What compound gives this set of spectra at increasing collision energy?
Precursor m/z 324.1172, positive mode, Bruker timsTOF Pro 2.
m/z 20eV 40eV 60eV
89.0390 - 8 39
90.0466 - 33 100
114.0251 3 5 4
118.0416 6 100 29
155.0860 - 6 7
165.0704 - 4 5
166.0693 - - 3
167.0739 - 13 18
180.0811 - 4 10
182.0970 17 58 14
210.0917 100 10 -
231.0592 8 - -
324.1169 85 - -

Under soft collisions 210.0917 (C14H12NO+) leads; under hard collisions 90.0466 (C7H6+) leads.
ADDUCT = [M+H]+
FRAGMENTS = 210.0917 C14H12NO+; 182.0970 C13H12N+; 180.0811 C13H10N+; 167.0739 C12H9N+; 90.0466 C7H6+; 89.0390 C7H5+
FORMULA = C18H17N3OS
SMILES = Cn1ccnc1SCc1ccc(C(=O)Nc2ccccc2)cc1
